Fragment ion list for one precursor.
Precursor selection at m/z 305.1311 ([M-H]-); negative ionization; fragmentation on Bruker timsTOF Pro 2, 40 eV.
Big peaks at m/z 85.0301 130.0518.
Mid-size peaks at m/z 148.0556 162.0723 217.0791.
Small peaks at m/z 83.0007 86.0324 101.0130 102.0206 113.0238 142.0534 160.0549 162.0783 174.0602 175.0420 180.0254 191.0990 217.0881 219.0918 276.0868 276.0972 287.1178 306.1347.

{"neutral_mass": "306.1380", "formula": "C16H19FN2O3", "smiles": "Cn1cc(CCNC(=O)C2(O)CCOC2)c2ccc(F)cc21"}
